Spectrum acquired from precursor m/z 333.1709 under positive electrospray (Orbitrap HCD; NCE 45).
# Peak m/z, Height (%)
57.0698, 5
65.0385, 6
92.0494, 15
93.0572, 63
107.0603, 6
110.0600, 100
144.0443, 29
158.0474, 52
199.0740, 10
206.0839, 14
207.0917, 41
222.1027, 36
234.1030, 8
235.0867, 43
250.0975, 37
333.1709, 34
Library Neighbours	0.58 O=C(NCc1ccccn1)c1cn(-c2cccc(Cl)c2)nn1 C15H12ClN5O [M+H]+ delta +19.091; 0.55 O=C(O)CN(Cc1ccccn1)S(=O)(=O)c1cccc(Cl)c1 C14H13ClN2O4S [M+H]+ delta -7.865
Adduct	[M+H]+
Candidate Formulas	C20H20N4O (-0.3 ppm), C12H24N6O3S (+1.7 ppm), C10H26FN4O5P (+3.4 ppm); 23 CHNOPSFCl formulas within 5 ppm
Formula	C20H20N4O
Diagnostic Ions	57.0698 = butyl cation
Smiles	CCCCc1nnc(-c2cc3ccccc3n2Cc2ccccn2)o1
